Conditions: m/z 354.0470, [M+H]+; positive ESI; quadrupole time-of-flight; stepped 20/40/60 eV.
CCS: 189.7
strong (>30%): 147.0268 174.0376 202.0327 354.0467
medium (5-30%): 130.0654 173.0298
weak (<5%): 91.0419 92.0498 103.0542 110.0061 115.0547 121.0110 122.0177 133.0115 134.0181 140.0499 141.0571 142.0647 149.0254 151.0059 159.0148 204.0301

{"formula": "C18H12ClN3OS", "smiles": "Cc1nc(-c2cccs2)ccc1C(=O)Nc1ccc(Cl)c(C#N)c1"}
